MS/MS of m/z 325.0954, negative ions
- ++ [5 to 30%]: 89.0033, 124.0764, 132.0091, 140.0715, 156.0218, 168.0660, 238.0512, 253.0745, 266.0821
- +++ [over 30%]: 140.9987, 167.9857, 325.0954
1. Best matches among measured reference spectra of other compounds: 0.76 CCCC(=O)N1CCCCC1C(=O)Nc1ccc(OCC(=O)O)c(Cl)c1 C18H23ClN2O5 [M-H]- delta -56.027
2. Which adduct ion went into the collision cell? [M-H]-
3. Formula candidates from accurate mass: C9H11F5N8 (0.0 ppm), C14H19N2O5P (-1.5 ppm), C15H19ClN2O4 (-2.0 ppm); 32 CHNOPSFCl formulas within 5 ppm
4. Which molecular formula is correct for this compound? C15H19ClN2O4
5. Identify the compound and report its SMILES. C(=O)(CN1CCCC1(C)C(=O)O)Nc1ccc(OC)c(Cl)c1
6. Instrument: Orbitrap ID-X, MSn scans merged into one pseudo-MS2
7. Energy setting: stepped or merged NCE 20/30/40/60
